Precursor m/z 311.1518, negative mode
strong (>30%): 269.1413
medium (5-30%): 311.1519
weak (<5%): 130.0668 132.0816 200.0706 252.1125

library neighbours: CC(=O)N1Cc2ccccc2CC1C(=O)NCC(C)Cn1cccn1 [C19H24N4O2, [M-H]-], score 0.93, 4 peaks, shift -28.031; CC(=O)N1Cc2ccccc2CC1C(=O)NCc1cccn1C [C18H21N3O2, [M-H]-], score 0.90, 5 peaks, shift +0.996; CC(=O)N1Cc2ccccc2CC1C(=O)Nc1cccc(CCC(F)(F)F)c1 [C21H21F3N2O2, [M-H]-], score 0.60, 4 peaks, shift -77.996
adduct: [M-H]-
candidate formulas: C17H20N4O2 (+1.4 ppm), C14H21FN4O3 (-2.2 ppm), C17H28OS2 (+2.9 ppm), C15H25N2O3P (-3.9 ppm), C14H24N4O2S (-9.4 ppm); 30 CHNOPSFCl formulas within 10 ppm
formula: C17H20N4O2
fragments: 269.1413 C15H17N4O-
smiles: CC(=O)N1Cc2ccccc2CC1C(=O)NCc1ccnn1C
name: (3S)-2-acetyl-N-[(1-methyl-1H-pyrazol-5-yl)methyl]-1,2,3,4-tetrahydroisoquinoline-3-carboxamide
instrument: Bruker timsTOF Pro 2
collision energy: 20 eV
ccs: 173.9
